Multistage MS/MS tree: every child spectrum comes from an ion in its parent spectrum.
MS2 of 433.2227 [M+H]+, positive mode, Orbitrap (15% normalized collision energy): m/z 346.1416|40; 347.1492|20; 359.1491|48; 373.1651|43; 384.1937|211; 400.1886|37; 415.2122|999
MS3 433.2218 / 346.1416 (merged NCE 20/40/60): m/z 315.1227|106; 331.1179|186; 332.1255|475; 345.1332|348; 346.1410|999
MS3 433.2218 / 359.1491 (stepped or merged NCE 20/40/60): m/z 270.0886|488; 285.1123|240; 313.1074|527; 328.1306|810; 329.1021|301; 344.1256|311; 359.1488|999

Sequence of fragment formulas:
C24H33O7+, minus C5H11O gives C19H22O6+
C24H33O7+, minus C4H10O gives C20H23O6+
formula: C24H32O7
class: Hydrolyzable tannins
np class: Shikimates and Phenylpropanoids > Lignans > Dibenzocyclooctadienes lignans
smiles: COc1cc2c(c(OC)c1OC)-c1c(cc(OC)c(OC)c1OC)CC(C)(O)C(C)C2
name: Schisandrin
main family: Schisandraceae
